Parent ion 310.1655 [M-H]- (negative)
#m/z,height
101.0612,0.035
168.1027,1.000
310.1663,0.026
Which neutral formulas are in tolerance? C16H25NO5 (-1.6 ppm), C13H26FNO6 (-5.3 ppm), C14H24F3NO3 (+6.3 ppm), C20H25NS (+6.4 ppm), C14H30FNOS2 (-8.1 ppm); 20 CHNOPSFCl formulas within 10 ppm. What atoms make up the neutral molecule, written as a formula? C16H25NO5. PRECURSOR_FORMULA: C16H24NO5-. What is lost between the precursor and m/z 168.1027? C7H10O3. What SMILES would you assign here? O=C(O)C1CC2CCCCC2N1C(=O)COCC1CCCO1. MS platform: Bruker timsTOF Pro 2. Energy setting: 40 eV. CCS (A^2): 254.5.
